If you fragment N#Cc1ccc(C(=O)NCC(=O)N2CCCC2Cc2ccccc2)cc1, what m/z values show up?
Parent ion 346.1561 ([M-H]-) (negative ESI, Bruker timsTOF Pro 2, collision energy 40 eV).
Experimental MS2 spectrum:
Abundant: m/z 99.0208, 102.0353, 141.0459
Less abundant: m/z 159.0578, 185.0348, 243.1153
Ion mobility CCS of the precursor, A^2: 186.8
